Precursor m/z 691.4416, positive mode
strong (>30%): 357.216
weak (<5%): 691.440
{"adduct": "[2M+Na]+", "neutral_mass": "334.2256", "formula": "C19H30N2O3", "fragments": "357.216 C19H30N2NaO3+", "instrument": "Bruker timsTOF Pro 2", "collision_energy": "20 eV", "ccs": "265.5"}
